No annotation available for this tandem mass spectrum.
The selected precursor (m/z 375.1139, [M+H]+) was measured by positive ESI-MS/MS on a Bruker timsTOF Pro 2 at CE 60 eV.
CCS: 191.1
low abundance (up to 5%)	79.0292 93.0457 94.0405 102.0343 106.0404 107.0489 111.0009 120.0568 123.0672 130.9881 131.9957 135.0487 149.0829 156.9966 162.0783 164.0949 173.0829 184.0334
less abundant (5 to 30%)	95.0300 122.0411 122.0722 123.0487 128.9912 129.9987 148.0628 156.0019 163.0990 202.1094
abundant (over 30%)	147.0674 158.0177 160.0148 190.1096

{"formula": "C17H16ClFN6O", "groups": "lactam; benzene ring; pyrazole; pyrimidine; aryl fluoride; aryl chloride", "smiles": "Cc1nc(NC2CCN(c3ccc(F)c(Cl)c3)C2=O)c2cnn(C)c2n1"}
